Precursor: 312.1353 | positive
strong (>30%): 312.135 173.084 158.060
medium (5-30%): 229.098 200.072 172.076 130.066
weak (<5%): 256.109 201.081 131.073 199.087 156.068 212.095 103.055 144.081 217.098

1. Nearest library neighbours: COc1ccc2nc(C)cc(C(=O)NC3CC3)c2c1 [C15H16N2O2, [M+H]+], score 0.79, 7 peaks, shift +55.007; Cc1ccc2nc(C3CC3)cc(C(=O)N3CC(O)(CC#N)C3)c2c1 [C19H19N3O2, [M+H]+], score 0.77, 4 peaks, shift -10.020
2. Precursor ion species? [M+H]+
3. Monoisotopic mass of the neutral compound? 311.1270
4. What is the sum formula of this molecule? C17H17N3O3
5. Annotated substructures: amide; methoxy; benzene ring; pyridine
6. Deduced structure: COc1ccc2nc(C)cc(C(=O)NCc3cc(C)on3)c2c1
7. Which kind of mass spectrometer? Bruker timsTOF Pro 2
8. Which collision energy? 20/40/60 eV combined
9. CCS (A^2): 174.2
